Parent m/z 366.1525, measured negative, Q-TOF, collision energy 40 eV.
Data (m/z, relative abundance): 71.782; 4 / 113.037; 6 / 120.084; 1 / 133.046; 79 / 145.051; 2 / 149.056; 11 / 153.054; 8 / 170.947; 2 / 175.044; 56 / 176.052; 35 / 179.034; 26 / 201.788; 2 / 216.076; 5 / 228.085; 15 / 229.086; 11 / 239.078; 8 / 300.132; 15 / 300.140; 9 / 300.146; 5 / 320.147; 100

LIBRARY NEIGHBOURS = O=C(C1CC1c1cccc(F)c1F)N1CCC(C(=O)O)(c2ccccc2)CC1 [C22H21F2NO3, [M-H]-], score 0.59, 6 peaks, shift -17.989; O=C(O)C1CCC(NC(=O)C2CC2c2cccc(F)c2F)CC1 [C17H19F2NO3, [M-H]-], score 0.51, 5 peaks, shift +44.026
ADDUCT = [M+HCOO]-
CANDIDATE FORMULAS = C10H23ClF3N5O (-0.1 ppm), C18H21F2NO2 (+0.8 ppm), C18H24FNOS (-6.1 ppm), C13H24FN3O3S (+6.4 ppm); 31 CHNOPSFCl formulas within 10 ppm
FORMULA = C18H21F2NO2
FRAGMENTS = 320.147 C18H20F2NO2-; 300.140 C18H19FNO2-; 176.052 C10H7FNO-; 175.044 C10H6FNO-; 133.046 C9H6F-
SMILES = CC1(C)C(NC(=O)C2CC2c2cccc(F)c2F)C2CCOC21
NAME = 2-(2,3-difluorophenyl)-N-{7,7-dimethyl-2-oxabicyclo[3.2.0]heptan-6-yl}cyclopropane-1-carboxamide
